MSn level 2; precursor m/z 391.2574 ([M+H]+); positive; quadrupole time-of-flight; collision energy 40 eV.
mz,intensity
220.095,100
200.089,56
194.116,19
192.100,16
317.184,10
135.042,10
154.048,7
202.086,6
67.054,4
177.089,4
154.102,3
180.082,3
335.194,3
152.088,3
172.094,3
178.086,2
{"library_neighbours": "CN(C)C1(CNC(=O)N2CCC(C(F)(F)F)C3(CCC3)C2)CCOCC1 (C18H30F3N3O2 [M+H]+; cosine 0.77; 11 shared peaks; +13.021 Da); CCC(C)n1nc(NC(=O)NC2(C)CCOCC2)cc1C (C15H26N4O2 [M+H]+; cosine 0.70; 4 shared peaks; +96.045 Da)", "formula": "C20H33F3N2O2", "precursor_ion": "C20H34F3N2O2+", "rdbe": "4", "smiles": "CC(C)(C)OC1CC(CCNC(=O)N2CCC(C(F)(F)F)C3(CCC3)C2)C1"}
